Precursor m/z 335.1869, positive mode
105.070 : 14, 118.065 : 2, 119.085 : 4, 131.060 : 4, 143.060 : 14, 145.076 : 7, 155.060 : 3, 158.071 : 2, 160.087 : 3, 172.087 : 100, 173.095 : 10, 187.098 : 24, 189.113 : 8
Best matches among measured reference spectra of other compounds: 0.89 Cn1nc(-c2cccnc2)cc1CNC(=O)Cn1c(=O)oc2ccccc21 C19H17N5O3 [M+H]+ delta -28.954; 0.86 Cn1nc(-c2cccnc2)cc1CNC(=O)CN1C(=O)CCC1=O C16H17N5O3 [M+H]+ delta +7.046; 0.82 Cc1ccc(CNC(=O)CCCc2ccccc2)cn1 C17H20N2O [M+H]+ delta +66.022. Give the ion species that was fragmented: [M+H]+. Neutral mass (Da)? 334.1794. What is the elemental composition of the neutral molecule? C20H22N4O. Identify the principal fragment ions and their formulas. 187.098 C10H11N4+; 173.095 C10H11N3+; 172.087 C10H10N3+; 143.060 C9H7N2+; 105.070 C8H9+. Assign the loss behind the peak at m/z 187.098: C10H12O. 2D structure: Cc1ccccc1CCC(=O)NCc1ccc(-c2cnn(C)c2)nc1. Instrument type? Orbitrap ID-X. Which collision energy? 60% (normalized).
